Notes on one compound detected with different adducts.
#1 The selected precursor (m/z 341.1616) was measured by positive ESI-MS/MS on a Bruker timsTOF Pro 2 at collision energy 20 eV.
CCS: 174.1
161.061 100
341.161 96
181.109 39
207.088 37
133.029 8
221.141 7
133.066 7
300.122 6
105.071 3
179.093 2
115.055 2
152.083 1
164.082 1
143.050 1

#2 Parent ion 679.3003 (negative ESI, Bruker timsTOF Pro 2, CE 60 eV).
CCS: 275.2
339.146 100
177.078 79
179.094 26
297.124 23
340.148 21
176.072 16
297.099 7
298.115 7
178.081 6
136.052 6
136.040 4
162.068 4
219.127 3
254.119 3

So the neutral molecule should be 340.1543 from 341.1616 as [M+H]+, 340.1538 from 679.3003 as [2M-H]-.
FORMULA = C18H20N4O3
FRAGMENTS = from the [M+H]+ precursor, 207.088 C9H11N4O2+; 181.109 C8H13N4O+; 161.061 C10H9O2+; 133.066 C9H9O+; 133.029 C8H5O2+
SMILES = C=CCOc1ccccc1C(=O)N1CCC(c2cc(O)nc(N)n2)C1
